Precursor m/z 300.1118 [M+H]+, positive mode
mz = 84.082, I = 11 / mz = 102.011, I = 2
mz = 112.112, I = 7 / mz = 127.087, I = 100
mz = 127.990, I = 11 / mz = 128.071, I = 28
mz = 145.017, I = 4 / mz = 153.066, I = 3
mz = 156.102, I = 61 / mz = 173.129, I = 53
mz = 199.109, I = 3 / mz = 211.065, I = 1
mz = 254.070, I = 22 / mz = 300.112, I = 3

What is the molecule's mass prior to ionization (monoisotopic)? 299.1037. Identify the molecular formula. C13H18ClN3O3. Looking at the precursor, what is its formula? C13H19ClN3O3+. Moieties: amide, carbamate, piperidine, aryl chloride. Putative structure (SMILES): CCOC(=O)N1CCC(NC(=O)c2cc(Cl)c[nH]2)CC1. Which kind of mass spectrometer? Bruker timsTOF Pro 2. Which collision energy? 20 eV. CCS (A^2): 168.9.
